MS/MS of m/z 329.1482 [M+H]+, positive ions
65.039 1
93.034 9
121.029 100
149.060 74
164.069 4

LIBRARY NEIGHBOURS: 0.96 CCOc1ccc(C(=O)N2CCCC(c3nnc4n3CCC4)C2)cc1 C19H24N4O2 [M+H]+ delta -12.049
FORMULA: C16H19F3N2O2
FRAGMENTS: 164.069 C7H9F3N+; 149.060 C9H9O2+; 121.029 C7H5O2+; 93.034 C6H5O+
GROUPS: amide, secondary amine, benzene ring, piperidine, pyrrolidine, trifluoromethyl
SMILES: CCOc1ccc(C(=O)NCC23CNCC2(C(F)(F)F)C3)cc1
INSTRUMENT: Bruker timsTOF Pro 2
COLLISION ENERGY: 40 eV
CCS: 175.3
